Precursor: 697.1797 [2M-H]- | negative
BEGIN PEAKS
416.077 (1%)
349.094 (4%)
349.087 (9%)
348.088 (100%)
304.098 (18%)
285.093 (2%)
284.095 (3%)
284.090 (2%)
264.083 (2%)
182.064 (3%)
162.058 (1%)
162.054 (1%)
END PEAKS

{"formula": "C15H15F4NO4", "precursor_ion": "C30H29F8N2O8-", "smiles": "Cc1ccc(F)c(OCC(=O)N2CCC(C(=O)O)(C(F)(F)F)C2)c1", "name": "1-[2-(2-fluoro-5-methylphenoxy)acetyl]-3-(trifluoromethyl)pyrrolidine-3-carboxylic acid", "instrument": "Bruker timsTOF Pro 2", "collision_energy": "20 eV", "ccs": "237.6"}
